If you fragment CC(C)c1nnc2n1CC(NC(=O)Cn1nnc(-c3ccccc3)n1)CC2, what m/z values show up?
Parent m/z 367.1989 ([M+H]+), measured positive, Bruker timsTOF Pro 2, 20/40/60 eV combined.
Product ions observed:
104.050 ... 12; 125.095 ... 14; 138.103 ... 17; 164.119 ... 37; 207.124 ... 59; 311.186 ... 9; 339.193 ... 100; 367.199 ... 9
